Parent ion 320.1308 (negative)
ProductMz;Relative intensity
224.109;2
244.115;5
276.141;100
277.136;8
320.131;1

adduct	[M-H]-
candidate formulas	C17H20FNO4 (+1.4 ppm), C15H25F2NS2 (-4.9 ppm), C17H23NO3S (-5.6 ppm); 37 CHNOPSFCl formulas within 10 ppm
formula	C17H20FNO4
precursor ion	C17H19FNO4-
groups	carboxylic acid, amide, methoxy, benzene ring, aryl fluoride
smiles	COC1(CC(=O)N2CCc3cc(F)c(C(=O)O)cc3C2)CCC1
instrument	Bruker timsTOF Pro 2
collision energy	20 eV
ccs	183.8
